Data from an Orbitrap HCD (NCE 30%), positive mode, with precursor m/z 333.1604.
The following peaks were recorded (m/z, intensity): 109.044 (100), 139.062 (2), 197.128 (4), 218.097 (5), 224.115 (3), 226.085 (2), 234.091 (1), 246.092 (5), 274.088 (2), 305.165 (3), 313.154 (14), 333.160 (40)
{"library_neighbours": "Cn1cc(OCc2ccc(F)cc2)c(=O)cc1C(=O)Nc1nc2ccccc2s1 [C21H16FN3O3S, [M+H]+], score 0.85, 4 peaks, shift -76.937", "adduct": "[M+H]+", "formula": "C18H21FN2O3", "fragments": "313.154 C18H21N2O3+; 305.165 C17H22FN2O2+; 218.097 C13H13FNO+; 197.128 C10H17N2O2+; 109.044 C7H6F+", "diagnostic_ions": "109.044 = fluorobenzyl", "smiles": "Cc1cc(=O)c(OCc2ccccc2F)cn1CC(=O)NC(C)C"}
